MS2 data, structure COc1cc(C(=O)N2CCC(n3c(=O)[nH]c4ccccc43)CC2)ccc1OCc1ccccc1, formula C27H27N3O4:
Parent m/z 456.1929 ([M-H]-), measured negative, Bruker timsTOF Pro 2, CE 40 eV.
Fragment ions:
> 30 % at m/z 122.038, 133.041 [C7H5N2O-], 150.032, 350.116 [C19H16N3O4-], 364.132 [C20H18N3O4-], 365.137 [C20H19N3O4-].
5–30 % at m/z 132.033 [C7H4N2O-], 204.068 [C11H10NO3-], 214.098 [C12H12N3O-], 216.066, 216.115 [C12H14N3O-], 349.107 [C19H15N3O4-].
CCS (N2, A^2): 218.5
